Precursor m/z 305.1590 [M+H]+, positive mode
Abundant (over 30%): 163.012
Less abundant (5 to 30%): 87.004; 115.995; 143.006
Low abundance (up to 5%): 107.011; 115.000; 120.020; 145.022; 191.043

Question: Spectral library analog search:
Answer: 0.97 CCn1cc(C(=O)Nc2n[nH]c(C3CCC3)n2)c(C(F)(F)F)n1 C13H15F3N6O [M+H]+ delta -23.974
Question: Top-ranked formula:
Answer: C13H19F3N4O
Question: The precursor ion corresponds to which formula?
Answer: C13H20F3N4O+
Question: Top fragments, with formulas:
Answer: 163.012 C5H2F3N2O+; 143.006 C5HF2N2O+
Question: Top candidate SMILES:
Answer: N1(C(=O)c2cnn(CC)c2C(F)(F)F)CC(C)NC(C)C1
Question: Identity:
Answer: 1-[1-ethyl-5-(trifluoromethyl)-1H-pyrazole-4-carbonyl]-3,5-dimethylpiperazine
Question: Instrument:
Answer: Bruker timsTOF Pro 2
Question: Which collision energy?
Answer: 60 eV
Question: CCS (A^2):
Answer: 169.9
